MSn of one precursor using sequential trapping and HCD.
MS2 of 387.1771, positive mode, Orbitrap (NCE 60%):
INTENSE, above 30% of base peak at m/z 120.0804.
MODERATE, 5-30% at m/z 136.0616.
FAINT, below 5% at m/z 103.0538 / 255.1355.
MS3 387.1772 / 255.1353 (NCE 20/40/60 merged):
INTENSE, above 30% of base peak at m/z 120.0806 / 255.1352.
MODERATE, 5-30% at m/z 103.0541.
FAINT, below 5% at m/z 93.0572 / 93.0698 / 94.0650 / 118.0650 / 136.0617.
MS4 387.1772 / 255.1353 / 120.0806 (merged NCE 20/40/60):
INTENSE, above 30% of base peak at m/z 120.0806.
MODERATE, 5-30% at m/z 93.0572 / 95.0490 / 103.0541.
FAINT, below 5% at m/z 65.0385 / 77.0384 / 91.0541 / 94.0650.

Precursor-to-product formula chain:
C18H23N6O4+, minus C5H8O4 gives C13H15N6+, minus C5H5N5 gives C8H10N+
Ion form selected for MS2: [M+H]+. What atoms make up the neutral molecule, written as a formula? C18H22N6O4. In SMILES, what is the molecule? Nc1ccc(CCNc2ncnc3c2ncn3C2OC(CO)C(O)C2O)cc1. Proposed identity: APNEA.
